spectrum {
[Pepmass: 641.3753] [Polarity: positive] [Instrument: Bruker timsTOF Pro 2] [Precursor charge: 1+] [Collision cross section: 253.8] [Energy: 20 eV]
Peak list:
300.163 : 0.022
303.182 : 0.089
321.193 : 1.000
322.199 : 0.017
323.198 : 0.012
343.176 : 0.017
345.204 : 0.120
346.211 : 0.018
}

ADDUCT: [2M+H]+
FORMULA: C16H24N4O3
FRAGMENTS: 321.193 C16H25N4O3+; 303.182 C16H23N4O2+
SMILES: Cn1nc(C2CC(O)C(CNC(=O)C=C3CCC3)C2)n(C)c1=O
